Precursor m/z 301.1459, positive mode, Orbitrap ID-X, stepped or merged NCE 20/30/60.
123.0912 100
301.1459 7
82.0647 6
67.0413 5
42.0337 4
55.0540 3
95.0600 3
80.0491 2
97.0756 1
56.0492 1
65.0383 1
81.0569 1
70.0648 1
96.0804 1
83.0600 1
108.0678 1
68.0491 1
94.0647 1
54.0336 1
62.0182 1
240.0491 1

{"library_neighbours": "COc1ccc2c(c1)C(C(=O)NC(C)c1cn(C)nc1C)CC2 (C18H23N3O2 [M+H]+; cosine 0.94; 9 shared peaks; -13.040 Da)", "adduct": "[M+H]+", "neutral_mass": "300.1386", "candidate_formulas": "C16H17FN4O (-0.1 ppm), C8H21FN6O3S (+2.1 ppm), C15H24O4S (-3.0 ppm), C12H26Cl2N2O2 (+5.0 ppm); 15 CHNOPSFCl formulas within 5 ppm", "formula": "C16H17FN4O", "smiles": "Cc1cc(C)n(C(C)c2nc(-c3ccc(F)c(C)c3)no2)n1"}
